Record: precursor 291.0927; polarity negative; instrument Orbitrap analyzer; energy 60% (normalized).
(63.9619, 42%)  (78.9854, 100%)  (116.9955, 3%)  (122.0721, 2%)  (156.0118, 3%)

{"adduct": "[M-H]-", "neutral_mass": "292.0994", "candidate_formulas": "C21H12N2 (-0.2 ppm), C7H15F3N4O5 (+1.8 ppm), C13H16N4O2S (+2.0 ppm), C10H14F6N2O (-3.6 ppm), C11H18FN2O4P (+4.0 ppm); 20 CHNOPSFCl formulas within 5 ppm", "formula": "C13H16N4O2S", "smiles": "CCc1cc(NCc2ccc(S(C)(=O)=O)nc2)ncn1"}
